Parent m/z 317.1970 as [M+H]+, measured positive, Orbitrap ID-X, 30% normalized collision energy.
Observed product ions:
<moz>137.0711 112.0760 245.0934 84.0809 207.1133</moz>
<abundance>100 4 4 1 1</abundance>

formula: C17H24N4O2
smiles: COc1c(C)cnc(CN(C)C(=O)c2c(C)nn(C)c2C)c1C
